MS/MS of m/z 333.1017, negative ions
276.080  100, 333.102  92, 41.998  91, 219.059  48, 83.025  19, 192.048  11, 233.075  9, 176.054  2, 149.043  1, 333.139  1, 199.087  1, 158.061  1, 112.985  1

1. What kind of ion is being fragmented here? [M-H]-
2. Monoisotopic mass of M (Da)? 334.1100
3. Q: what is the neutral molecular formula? C15H18N4O3S
4. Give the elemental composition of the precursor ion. C15H17N4O3S-
5. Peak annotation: 276.080 C13H14N3O2S-, 233.075 C12H13N2OS-, 219.059 C11H11N2OS-, 83.025 C3H3N2O-, 41.998 CNO-
6. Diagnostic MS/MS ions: 41.998 = cyanate
7. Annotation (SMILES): CNC(=O)NC(=O)Cn1cnc2sc3c(c2c1=O)CCCCC3
8. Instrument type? Orbitrap ID-X
9. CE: NCE 20/30/60 merged
